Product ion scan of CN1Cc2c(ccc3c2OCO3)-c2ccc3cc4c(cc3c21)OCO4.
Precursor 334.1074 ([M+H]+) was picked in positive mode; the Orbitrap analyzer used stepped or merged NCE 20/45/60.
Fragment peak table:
0-5% | 246.091 [C17H12NO+]	289.073 [C18H11NO3+]	290.081 [C18H12NO3+]
5-30% | 261.078 [C17H11NO2+]	276.101 [C18H14NO2+]	304.097 [C19H14NO3+]
30-100% | 318.076 [C19H12NO4+]	319.084 [C19H13NO4+]	334.107 [C20H16NO4+]
